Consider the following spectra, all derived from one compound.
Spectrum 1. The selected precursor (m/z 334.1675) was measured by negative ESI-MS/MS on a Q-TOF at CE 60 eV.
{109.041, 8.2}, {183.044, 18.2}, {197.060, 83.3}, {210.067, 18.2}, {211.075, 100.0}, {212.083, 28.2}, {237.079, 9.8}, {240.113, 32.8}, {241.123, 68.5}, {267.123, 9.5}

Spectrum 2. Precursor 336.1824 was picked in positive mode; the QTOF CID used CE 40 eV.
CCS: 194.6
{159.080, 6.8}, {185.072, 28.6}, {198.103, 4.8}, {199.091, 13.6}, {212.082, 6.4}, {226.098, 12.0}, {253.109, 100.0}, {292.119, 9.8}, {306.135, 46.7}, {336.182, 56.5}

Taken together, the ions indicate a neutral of 335.1748 from 334.1675 as [M-H]-; 335.1751 from 336.1824 as [M+H]+.
State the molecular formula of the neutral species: C19H21N5O. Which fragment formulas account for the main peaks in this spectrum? from the [M+H]+ precursor, 306.135 C17H16N5O+, 292.119 C16H14N5O+, 226.098 C13H12N3O+, 212.082 C12H10N3O+, 185.072 C11H9N2O+. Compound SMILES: CCC(C)c1nccc(Nc2ccc(Oc3ccc(C)nn3)cc2)n1. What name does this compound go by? 2-(butan-2-yl)-N-{4-[(6-methylpyridazin-3-yl)oxy]phenyl}pyrimidin-4-amine.
